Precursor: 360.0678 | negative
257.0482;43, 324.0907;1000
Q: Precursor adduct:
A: [M+Cl]-
Q: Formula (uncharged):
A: C18H16ClN3O
Q: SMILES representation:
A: O=C(Nc1ccc(Cl)nc1)C(Cc1ccccc1)n1cccc1
Q: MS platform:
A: Orbitrap ID-X
Q: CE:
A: 15% (normalized)
